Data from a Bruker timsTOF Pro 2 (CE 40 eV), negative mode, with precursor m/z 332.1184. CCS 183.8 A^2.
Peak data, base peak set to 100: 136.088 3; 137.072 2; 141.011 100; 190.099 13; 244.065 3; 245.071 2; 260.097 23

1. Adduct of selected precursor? [M-H]-
2. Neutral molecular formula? C17H20ClN3O2
3. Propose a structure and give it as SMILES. Cc1cc(OC(C)C(=O)Nc2c3c(nn2C)CCC3)ccc1Cl
